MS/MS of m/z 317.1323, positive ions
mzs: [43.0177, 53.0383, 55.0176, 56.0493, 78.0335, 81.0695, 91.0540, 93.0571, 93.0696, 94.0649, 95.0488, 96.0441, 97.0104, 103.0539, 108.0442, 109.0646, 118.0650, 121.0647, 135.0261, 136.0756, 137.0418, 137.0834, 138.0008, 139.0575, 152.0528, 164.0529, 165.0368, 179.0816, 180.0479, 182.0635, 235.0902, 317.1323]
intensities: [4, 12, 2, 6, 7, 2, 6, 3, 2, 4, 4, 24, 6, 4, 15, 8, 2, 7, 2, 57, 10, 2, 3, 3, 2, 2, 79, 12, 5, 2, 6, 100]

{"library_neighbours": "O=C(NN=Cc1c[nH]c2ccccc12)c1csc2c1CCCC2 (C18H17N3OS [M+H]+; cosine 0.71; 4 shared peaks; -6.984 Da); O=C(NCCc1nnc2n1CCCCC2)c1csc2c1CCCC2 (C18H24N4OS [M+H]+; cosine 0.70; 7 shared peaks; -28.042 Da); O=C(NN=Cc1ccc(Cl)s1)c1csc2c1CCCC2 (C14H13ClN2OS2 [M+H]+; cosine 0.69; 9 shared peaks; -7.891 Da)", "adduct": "[M+H]+", "formula": "C17H20N2O2S", "fragments": "179.0816 C9H11N2O2+; 165.0368 C9H9OS+; 137.0418 C8H9S+; 136.0756 C8H10NO+; 121.0647 C8H9O+; 108.0442 C6H6NO+; 78.0335 C5H4N+; 53.0383 C4H5+", "smiles": "CCC(=NNC(=O)c1csc2c1CCCC2)c1ccc(C)o1", "instrument": "Orbitrap ID-X", "collision_energy": "NCE 20/30/60 merged"}
